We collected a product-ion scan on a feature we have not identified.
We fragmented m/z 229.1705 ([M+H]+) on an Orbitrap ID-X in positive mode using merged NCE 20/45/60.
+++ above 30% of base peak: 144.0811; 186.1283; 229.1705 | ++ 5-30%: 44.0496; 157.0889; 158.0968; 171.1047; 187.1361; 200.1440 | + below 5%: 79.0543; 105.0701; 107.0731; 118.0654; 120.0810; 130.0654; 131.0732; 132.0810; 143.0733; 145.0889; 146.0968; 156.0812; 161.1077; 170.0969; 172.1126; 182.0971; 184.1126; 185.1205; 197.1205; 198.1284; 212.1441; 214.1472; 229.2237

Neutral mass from [M+H]+: 229.1705 - 1.0073 = 228.1632 Da.
Candidates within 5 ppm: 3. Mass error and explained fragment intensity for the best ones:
C12H21FN2O -2.5 ppm, 6%
C15H20N2 +2.5 ppm, 100%
C5H18F2N8 +4.3 ppm, 35%
Anyone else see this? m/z 187.1361 fits C13H17N+ from C15H20N2 but nothing from C5H18F2N8.
The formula C15H20N2 best accounts for the observed fragments, at +2.5 ppm and RDBE 7.
Observed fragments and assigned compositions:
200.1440 C14H18N+, loss of CH3N
187.1361 C13H17N+, loss of C2H4N
186.1283 C13H16N+, loss of C2H5N
158.0968 C11H12N+, loss of C4H9N
144.0811 C10H10N+, loss of C5H11N
The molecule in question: Vabicaserin (C15H20N2), SMILES c1cc2c3c(c1)C1CCCC1CN3CCNC2.
